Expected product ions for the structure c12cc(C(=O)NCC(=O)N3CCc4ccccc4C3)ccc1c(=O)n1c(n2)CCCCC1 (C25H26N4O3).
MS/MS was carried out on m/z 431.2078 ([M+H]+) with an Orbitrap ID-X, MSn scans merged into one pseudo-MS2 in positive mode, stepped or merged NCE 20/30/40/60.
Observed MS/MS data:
mz | 55.0542 | 69.0699 | 91.0542 | 96.0807 | 105.0698 | 115.0541 | 117.0698 | 119.0729 | 134.0963 | 159.0552 | 172.0631 | 214.1102 | 228.0769 | 241.0973 | 270.1239 | 298.1190
Abundance | 10 | 14 | 8 | 48 | 13 | 6 | 12 | 7 | 100 | 5 | 5 | 21 | 5 | 60 | 45 | 29
annotation | C4H7+ | C5H9+ | C7H7+ | - | C8H9+ | C9H7+ | C9H9+ | C8H9N+ | C9H12N+ | C9H7N2O+ | C10H8N2O+ | C13H14N2O+ | C12H10N3O2+ | C14H13N2O2+ | C15H16N3O2+ | C16H16N3O3+
